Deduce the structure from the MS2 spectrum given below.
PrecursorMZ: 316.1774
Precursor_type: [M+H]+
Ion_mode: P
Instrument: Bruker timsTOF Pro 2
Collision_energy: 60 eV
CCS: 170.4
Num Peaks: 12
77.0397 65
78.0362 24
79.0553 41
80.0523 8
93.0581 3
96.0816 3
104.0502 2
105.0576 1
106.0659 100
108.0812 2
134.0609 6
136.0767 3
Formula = C16H21N5O2
Smiles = CCc1cncc(C(=O)N2CCCC(O)(Cn3ccnn3)C2)c1
Name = 1-(5-ethylpyridine-3-carbonyl)-3-[(1H-1,2,3-triazol-1-yl)methyl]piperidin-3-ol
